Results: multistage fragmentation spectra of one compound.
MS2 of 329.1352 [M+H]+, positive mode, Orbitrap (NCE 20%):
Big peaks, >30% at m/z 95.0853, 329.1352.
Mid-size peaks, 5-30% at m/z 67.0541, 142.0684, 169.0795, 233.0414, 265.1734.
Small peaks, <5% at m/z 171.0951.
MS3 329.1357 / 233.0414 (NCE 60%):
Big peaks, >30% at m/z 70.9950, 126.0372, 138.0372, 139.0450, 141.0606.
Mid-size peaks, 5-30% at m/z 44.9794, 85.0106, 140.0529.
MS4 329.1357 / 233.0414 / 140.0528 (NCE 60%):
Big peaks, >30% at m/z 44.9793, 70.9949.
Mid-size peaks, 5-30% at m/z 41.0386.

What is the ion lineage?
C15H25N2O2S2+, minus C7H12 gives C8H13N2O2S2+, minus CH3NO2S gives C7H10NS+
Formula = C15H24N2O2S2
Smiles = CC(C)c1nc(CCNS(=O)(=O)CC2CC3(CC3)C2)cs1
Name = N-{2-[2-(propan-2-yl)-1,3-thiazol-4-yl]ethyl}-1-{spiro[2.3]hexan-5-yl}methanesulfonamide
